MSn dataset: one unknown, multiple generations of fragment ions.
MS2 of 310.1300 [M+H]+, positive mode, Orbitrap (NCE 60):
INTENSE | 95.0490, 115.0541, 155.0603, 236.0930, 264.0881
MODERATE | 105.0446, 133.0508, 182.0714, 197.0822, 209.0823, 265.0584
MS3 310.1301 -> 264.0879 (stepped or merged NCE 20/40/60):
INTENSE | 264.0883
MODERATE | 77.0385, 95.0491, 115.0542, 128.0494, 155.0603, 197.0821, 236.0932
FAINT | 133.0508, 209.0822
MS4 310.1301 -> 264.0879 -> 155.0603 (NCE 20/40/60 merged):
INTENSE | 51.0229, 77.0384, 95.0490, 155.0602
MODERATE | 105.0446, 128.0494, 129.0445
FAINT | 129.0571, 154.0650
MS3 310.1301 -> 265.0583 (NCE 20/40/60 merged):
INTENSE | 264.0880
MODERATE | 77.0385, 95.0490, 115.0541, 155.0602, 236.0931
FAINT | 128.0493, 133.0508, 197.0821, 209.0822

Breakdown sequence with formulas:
C16H16N5O2+ -(C2H6O)-> C14H10N5O+ -(C4H3N3O)-> C10H7N2+
C16H16N5O2+ -(C3H9)-> C13H7N5O2+
Neutral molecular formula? C16H15N5O2. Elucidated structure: CCOC(=O)c1cnn(-c2ccc(-c3ccccc3)nn2)c1N.
